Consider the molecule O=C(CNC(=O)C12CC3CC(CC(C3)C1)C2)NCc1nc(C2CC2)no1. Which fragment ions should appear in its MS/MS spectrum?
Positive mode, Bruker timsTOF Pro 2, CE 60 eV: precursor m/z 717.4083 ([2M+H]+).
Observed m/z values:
- INTENSE, > 30 %: 135.117 [C10H15+]	220.134 [C13H18NO2+]
- MODERATE, 5–30 %: 163.112 [C11H15O+]
CCS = 264.7
